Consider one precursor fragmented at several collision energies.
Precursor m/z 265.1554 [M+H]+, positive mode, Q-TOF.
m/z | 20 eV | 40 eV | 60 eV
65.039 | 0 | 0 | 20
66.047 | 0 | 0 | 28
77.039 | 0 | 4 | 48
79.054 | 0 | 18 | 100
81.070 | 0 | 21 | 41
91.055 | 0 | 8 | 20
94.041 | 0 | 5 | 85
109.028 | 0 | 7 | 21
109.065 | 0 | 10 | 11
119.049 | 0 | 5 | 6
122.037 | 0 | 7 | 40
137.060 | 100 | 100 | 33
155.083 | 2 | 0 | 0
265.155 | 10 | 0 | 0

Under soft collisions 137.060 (C8H9O2+) leads; under hard collisions 79.054 (C6H7+) leads.
Assign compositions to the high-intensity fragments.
137.060 C8H9O2+; 122.037 C7H6O2+; 109.065 C7H9O+; 94.041 C6H6O+; 91.055 C7H7+; 81.070 C6H9+; 79.054 C6H7+; 77.039 C6H5+
What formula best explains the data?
C14H20N2O3
Identify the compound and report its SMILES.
CC(=O)NC1CCN(C(=O)c2ccoc2C(C)C)C1
